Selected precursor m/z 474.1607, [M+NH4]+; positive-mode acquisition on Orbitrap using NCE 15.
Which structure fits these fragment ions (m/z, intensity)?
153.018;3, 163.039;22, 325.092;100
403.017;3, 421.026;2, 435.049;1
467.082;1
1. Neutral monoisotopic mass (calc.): 456.1268
2. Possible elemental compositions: C20H24O12 (+0.2 ppm), C15H21FN10O2S2 (-1.2 ppm), C20H26FN2O5PS (-3.4 ppm); 168 CHNOPSFCl formulas within 5 ppm
3. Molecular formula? C20H24O12
4. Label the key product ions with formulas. 325.092 C15H17O8+, 163.039 C9H7O3+
5. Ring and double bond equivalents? 9
6. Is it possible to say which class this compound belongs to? Coumarin glycosides
7. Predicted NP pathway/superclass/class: Shikimates and Phenylpropanoids > Coumarins
8. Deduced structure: O=c1ccc2ccc(OC3OC(COC4OCC(O)(CO)C4O)C(O)C(O)C3O)cc2o1
9. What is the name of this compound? apiosylskimmin
